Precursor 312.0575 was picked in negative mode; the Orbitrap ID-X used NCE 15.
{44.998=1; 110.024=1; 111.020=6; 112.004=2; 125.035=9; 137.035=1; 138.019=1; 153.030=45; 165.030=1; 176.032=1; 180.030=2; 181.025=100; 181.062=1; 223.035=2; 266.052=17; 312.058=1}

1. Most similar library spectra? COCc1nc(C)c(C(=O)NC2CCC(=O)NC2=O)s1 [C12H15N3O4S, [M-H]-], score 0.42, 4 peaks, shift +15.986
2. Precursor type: [M+HCOO]-
3. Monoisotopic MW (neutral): 267.0604
4. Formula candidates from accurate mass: C10H16ClFNO2P (+0.7 ppm), C5H13F3N3O4P (-1.0 ppm), C10H10FN5OS (+1.1 ppm), C9H12ClF2N3O2 (+2.6 ppm), C9H9N5O5 (-4.0 ppm); 13 CHNOPSFCl formulas within 5 ppm
5. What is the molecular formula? C9H9N5O5
6. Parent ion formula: C10H10N5O7-
7. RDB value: 8
8. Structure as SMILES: [N-]=[N+]=NC1(CO)OC2C(Oc3nc(=O)ccn32)C1O
